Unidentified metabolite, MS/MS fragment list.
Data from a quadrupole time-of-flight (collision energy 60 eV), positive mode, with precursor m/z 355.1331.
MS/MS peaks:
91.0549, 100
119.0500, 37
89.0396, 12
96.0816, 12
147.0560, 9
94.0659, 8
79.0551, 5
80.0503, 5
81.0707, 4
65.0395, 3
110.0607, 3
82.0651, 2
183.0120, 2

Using [M+H]+, the arithmetic 355.1331 - 1.0073 gives 354.1258 Da for M.
Accurate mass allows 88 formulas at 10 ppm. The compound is C16H22N2O5S (+2.5 ppm, 7 rings plus double bonds).
What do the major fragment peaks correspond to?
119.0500 C8H7O+, loss of C8H16N2O4S
96.0816 C6H10N+, loss of C10H13NO5S
94.0659 C6H8N+, loss of C10H15NO5S
91.0549 C7H7+, loss of C9H16N2O5S; benzyl/tropylium
89.0396 C7H5+, loss of C9H18N2O5S
Fragment-to-structure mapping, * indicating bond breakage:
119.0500 *c1ccc2c(c1)COC2
ID: CNC(=O)CC1(O)CCCN(S(=O)(=O)c2ccc3c(c2)COC3)C1  FORMULA: C16H22N2O5S
